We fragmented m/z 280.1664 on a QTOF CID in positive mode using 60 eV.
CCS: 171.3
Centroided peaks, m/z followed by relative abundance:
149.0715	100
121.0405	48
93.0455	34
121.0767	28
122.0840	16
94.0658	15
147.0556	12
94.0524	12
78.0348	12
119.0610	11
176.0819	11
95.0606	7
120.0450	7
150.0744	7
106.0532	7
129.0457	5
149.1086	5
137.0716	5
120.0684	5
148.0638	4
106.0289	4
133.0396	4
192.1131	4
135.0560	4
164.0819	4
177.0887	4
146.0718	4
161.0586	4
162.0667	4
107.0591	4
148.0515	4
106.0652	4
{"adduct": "[M+H]+", "formula": "C14H21N3O3", "groups": "ester; amide; methoxy; pyridine", "smiles": "O=C(NC(C)C(=O)OC)c1ccc(N(CC)CC)nc1"}
